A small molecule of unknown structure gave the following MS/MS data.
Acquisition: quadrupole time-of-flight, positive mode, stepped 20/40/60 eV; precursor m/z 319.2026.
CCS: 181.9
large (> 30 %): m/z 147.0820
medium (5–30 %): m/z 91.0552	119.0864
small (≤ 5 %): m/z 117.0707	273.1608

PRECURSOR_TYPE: [M+H]+
Which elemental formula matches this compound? C18H26N2O3
Top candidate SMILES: CCOC(=O)N1CCC(NC(=O)c2ccc(C(C)C)cc2)CC1
Q: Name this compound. ethyl 4-[4-(propan-2-yl)benzamido]piperidine-1-carboxylate
